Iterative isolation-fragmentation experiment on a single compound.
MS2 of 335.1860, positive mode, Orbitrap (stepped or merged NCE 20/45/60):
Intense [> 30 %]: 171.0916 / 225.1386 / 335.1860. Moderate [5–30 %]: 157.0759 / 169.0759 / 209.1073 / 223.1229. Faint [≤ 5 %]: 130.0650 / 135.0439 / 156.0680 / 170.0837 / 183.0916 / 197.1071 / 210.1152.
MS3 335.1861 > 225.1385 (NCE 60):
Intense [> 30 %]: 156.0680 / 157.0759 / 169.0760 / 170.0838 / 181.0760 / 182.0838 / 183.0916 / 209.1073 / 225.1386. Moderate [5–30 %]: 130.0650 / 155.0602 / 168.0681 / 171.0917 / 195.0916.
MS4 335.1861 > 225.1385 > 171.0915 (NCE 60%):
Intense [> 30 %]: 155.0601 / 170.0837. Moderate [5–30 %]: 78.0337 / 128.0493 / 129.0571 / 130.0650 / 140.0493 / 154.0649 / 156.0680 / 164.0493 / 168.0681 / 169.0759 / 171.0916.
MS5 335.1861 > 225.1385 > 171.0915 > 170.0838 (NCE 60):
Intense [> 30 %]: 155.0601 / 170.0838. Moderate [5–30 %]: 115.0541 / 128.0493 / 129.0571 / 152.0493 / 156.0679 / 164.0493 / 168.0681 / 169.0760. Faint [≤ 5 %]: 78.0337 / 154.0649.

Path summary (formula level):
C20H23N4O+ -(C5H6N2O)-> C15H17N2+ -(C4H6)-> C11H11N2+ -(H)-> C11H10N2+
How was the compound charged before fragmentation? [M+H]+. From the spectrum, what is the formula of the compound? C20H22N4O. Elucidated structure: Cc1cnc(OCC2CCCN(c3ccnc4ccccc34)C2)nc1.
